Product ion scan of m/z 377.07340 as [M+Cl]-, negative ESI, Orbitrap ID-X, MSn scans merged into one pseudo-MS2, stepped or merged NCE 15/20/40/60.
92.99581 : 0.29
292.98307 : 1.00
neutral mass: 342.1038
formula: C18H18N2O3S
smiles: c1c(C(=O)NC(C)c2ccc(OC)c(OC)c2)ccc2ncsc12
